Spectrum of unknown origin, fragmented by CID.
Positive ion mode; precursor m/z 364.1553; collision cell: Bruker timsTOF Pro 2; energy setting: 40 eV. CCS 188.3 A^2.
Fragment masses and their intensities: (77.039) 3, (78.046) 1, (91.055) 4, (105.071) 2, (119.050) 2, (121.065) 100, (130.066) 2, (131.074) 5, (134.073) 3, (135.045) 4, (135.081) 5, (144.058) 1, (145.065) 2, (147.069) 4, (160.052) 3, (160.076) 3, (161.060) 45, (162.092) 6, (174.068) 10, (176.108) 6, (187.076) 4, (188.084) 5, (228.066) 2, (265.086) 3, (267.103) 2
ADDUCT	[M+H]+
NEUTRAL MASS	363.1471
PRECURSOR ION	C22H22NO4+
FRAGMENTS	188.084 C12H12O2+, 176.108 C11H14NO+, 174.068 C11H10O2+, 162.092 C10H12NO+, 161.060 C10H9O2+, 147.069 C9H9NO+, 131.074 C9H9N+, 121.065 C8H9O+
FORMULA	C22H21NO4
RDBE	13
NAME	N-cyclopropyl-N-[(4-methoxyphenyl)methyl]-6-methyl-4-oxo-4H-chromene-2-carboxamide
SMILES	COc1ccc(CN(C(=O)c2cc(=O)c3cc(C)ccc3o2)C2CC2)cc1
